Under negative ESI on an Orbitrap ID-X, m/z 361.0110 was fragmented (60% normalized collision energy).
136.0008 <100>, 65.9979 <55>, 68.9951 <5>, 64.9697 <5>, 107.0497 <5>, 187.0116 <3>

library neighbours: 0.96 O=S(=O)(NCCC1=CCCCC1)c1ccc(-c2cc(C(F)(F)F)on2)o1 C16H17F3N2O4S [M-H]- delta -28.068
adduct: [M-H]-
formula: C13H9F3N2O5S
fragments: 68.9951 CF3-, 65.9979 C3NO-, 64.9697 HO2S-
smiles: c1(-c2cc(C(F)(F)F)on2)ccc(S(=O)(=O)NCc2ccco2)o1
name: N-[(FURAN-2-YL)METHYL]-5-[5-(TRIFLUOROMETHYL)-1,2-OXAZOL-3-YL]FURAN-2-SULFONAMIDE
